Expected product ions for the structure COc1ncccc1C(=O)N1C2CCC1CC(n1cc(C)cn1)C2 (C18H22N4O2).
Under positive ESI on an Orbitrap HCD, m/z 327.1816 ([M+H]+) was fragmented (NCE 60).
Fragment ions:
{136.0388, 100} C7H6NO2+
{108.0439, 10} C6H6NO+
{95.0123, 11}
{80.0490, 5} C5H6N+
{68.0491, 3} C4H6N+
